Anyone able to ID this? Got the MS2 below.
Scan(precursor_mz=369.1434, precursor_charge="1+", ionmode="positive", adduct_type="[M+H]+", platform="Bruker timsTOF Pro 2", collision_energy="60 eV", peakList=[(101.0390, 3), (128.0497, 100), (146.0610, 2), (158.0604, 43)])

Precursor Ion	C18H20F3N2O3+
Fragments	158.0604 C10H8NO+, 128.0497 C9H6N+
Formula	C18H19F3N2O3
Rdbe	9
Smiles	O=C(Cn1ccc2ccccc2c1=O)N1CCCC(O)(C(F)(F)F)CC1
